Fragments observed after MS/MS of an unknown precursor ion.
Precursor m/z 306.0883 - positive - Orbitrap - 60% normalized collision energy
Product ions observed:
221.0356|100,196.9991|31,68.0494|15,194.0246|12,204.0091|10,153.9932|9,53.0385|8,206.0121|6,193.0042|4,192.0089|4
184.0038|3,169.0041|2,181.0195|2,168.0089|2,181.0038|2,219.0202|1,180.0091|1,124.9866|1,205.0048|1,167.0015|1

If [M+H]+ is correct, the neutral compound is 306.0883 - 1.0073 = 305.0810 Da.
Q: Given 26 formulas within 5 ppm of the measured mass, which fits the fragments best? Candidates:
C11H17Cl2N5O 0.0 ppm, 98%
C12H14F3N3OS +0.2 ppm, 98%
C14H12FN3O4 -0.5 ppm, 98%
C10H17ClN5O2P +0.6 ppm, 98%
C10H11N9OS +1.0 ppm, 98%
While C12H14F3N3OS and C11H17Cl2N5O explain an equal share of the peaks, the assignment goes to C12H14F3N3OS (+0.2 ppm, RDBE 6).
Peak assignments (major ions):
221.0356 C8H8F3N2S+, loss of C4H7NO
206.0121 C7H5F3N2S+, loss of C5H10NO
204.0091 C8H5F3NS+, loss of C4H10N2O
194.0246 C7H7F3NS+, loss of C5H8N2O
153.9932 C4H3F3NS+, loss of C8H12N2O
68.0494 C4H6N+, loss of C8H9F3N2OS
53.0385 C4H5+, loss of C8H10F3N3OS
So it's O=C(NC1CC1)C1CCCN1c1ncc(C(F)(F)F)s1, which fits C12H14F3N3OS.
